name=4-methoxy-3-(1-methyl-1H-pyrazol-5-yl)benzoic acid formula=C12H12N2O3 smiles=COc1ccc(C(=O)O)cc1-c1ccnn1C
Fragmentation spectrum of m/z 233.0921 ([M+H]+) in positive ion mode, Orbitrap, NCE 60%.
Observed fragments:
abundant (over 30%): 190.0498 / 199.0501 [C11H7N2O2+] / 217.0608 [C11H9N2O3+]. less abundant (5 to 30%): 91.0542 [C7H7+] / 144.0444 / 145.0761 [C9H9N2+] / 146.0600 / 201.0659 [C11H9N2O2+].
